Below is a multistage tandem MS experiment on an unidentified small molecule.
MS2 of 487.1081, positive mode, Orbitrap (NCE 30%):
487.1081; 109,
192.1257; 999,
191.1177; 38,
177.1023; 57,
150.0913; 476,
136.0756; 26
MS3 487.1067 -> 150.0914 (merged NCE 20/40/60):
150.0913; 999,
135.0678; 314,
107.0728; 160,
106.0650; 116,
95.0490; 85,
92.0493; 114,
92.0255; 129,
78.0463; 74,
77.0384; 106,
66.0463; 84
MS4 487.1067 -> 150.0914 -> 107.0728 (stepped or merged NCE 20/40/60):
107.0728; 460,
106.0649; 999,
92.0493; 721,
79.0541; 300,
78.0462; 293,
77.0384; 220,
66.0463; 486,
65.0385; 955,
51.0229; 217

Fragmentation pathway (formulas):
C20H22F3N4O3S2+ -(C11H10F3N3O2S2)-> C9H12NO+ -(C2H3O)-> C7H9N+
{"adduct": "[M+H]+", "formula": "C20H21F3N4O3S2", "smiles": "COc1cccc(N2CCN(S(=O)(=O)c3cc(-c4cc(C(F)(F)F)[nH]n4)sc3C)CC2)c1", "name": "1-(3-METHOXYPHENYL)-4-({2-METHYL-5-[5-(TRIFLUOROMETHYL)-1H-PYRAZOL-3-YL]THIOPHEN-3-YL}SULFONYL)PIPERAZINE"}
